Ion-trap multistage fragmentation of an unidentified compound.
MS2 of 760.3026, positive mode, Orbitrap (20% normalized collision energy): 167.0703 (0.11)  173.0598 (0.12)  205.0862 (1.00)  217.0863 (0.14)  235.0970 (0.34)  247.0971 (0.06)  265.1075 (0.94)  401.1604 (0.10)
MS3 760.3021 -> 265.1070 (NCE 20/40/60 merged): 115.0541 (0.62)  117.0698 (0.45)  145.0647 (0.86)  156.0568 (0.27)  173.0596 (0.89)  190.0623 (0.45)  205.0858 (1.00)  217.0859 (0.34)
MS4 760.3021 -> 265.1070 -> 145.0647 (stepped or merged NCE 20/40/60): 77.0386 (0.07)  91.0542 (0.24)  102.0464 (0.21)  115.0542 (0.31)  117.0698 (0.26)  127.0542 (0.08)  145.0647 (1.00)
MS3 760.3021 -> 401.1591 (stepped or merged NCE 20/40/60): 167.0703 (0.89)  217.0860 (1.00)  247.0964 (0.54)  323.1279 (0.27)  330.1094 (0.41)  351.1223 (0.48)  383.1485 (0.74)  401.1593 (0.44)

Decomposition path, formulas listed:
C34H50NO18+ -(C20H33NO13)-> C14H17O5+ -(C4H8O4)-> C10H9O+
C34H50NO18+ -(C12H25NO11)-> C22H25O7+
- Note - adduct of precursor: [M+NH4]+
- From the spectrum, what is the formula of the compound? C34H46O18
- Ontology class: Lignans, neolignans and related compounds > Lignan glycosides
- Candidate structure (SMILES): COc1cc(C2OCC3C(c4cc(OC)c(OC5OC(CO)C(O)C(O)C5O)c(OC)c4)OCC23)cc(OC)c1OC1OC(CO)C(O)C(O)C1O
- What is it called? Liriodendrin
